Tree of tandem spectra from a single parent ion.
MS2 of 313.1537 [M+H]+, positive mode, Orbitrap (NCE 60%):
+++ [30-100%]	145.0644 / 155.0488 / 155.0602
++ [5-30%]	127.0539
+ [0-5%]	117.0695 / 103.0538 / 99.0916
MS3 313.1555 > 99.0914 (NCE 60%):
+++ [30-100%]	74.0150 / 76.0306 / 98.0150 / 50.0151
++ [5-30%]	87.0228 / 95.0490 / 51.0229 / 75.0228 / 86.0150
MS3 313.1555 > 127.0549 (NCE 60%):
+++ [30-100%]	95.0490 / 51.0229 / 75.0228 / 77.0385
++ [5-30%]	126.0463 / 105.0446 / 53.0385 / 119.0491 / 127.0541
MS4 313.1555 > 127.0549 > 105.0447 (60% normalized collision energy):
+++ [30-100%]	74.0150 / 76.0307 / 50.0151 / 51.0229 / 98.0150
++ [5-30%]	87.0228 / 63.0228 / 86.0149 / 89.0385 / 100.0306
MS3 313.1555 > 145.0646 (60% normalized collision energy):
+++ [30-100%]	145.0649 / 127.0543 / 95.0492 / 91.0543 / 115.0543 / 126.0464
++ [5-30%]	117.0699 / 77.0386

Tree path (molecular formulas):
C18H21N2O3+ -(C13H10O3)-> C5H11N2+
C18H21N2O3+ -(C8H14N2O3)-> C10H7+
Formula	C18H20N2O3
Smiles	OC(=O)CCN1CCN(C(=O)c2cccc3ccccc23)CC1
